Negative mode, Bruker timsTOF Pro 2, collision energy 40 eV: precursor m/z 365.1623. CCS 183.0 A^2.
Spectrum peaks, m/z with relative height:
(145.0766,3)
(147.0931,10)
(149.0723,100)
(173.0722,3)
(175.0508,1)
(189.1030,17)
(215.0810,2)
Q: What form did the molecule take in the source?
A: [M-H]-
Q: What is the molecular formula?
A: C20H22N4O3
Q: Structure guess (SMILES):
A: c1ccc2c(c1NC(C)=O)CCN(C(=O)Nc1ccc(C)c(C(N)=O)c1)C2
